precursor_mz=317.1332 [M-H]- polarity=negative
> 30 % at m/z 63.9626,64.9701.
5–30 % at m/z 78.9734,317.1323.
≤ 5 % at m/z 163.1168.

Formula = C17H22N2O2S
Fragments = 78.9734 HNO2S-; 64.9701 HO2S-; 63.9626 O2S-
Rdbe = 8
Groups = sulfonamide, benzene ring, pyridine
Smiles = Cc1c(C)c(C)c(S(=O)(=O)NCc2cccnc2)c(C)c1C
Instrument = Bruker timsTOF Pro 2
Collision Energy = 40 eV
Ccs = 176.9
